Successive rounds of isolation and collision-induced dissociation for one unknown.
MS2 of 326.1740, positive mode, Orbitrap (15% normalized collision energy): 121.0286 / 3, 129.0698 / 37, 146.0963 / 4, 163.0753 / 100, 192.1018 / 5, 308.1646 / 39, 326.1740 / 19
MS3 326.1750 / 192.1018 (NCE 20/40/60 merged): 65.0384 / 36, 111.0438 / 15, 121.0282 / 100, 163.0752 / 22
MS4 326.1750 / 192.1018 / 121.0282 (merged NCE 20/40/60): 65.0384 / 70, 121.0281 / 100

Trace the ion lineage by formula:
C20H24NO3+, minus C9H10O gives C11H14NO2+, minus C4H9N gives C7H5O2+
{"adduct": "[M+H]+", "formula": "C20H23NO3", "smiles": "CC(C)Oc1ccc(C(=O)NCC2(O)Cc3ccccc3C2)cc1"}
